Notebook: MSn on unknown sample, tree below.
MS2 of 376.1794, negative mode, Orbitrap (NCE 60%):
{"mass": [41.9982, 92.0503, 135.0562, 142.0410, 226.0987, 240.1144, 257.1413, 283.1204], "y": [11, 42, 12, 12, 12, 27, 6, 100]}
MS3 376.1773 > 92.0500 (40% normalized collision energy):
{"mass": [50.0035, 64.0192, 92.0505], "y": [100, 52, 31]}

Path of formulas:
C21H22N5O2- -(C15H16N4O2)-> C6H6N-
Q: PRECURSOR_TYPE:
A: [M-H]-
Q: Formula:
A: C21H23N5O2
Q: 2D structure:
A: O=C(c1ccc2nc[nH]c2c1)N1CCC(Cn2nc3c(cc2=O)CCC3)CC1
Q: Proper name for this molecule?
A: 2-{[1-(1H-1,3-benzodiazole-5-carbonyl)piperidin-4-yl]methyl}-2H,3H,5H,6H,7H-cyclopenta[c]pyridazin-3-one
